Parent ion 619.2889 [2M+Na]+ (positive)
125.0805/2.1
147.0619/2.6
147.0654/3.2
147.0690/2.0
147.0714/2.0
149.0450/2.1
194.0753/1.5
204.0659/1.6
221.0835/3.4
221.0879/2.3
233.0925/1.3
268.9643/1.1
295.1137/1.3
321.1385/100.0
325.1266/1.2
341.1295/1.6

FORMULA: C15H20F2N2O2
FRAGMENTS: 321.1385 C15H20F2N2NaO2+
SMILES: C1CC1C(O)CNC(=O)NCC(C)c1ccc(F)c(F)c1
INSTRUMENT: Bruker timsTOF Pro 2
COLLISION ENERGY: 40 eV
CCS: 234.5
